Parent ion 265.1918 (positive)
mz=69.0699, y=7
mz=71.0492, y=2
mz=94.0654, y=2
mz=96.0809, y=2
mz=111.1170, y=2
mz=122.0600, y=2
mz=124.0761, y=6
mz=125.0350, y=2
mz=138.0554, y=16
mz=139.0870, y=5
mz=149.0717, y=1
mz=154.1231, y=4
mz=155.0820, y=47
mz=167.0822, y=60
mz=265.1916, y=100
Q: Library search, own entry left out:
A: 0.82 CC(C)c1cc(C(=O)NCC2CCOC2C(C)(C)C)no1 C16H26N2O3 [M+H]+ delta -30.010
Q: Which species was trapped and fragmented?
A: [M+H]+
Q: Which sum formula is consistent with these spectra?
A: C15H24N2O2
Q: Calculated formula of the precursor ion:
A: C15H25N2O2+
Q: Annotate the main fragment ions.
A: 167.0822 C8H11N2O2+, 155.0820 C7H11N2O2+, 138.0554 C7H8NO2+
Q: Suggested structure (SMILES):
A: CCC1CCCCCN1C(=O)c1cc(C(C)C)on1
Q: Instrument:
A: Bruker timsTOF Pro 2
Q: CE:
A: 20 eV
Q: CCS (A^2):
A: 162.6
